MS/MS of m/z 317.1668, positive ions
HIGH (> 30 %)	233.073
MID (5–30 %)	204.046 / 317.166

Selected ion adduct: [M+H]+
What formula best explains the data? C18H21FN2O2
Canonical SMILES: Cc1cc(F)cc2c(=O)c(C(=O)N3CC(C)(C)C3(C)C)c[nH]c12
Name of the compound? 6-fluoro-8-methyl-3-(2,2,3,3-tetramethylazetidine-1-carbonyl)-1,4-dihydroquinolin-4-one
Instrument: Bruker timsTOF Pro 2
Energy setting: 20 eV
Collision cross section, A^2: 175.6
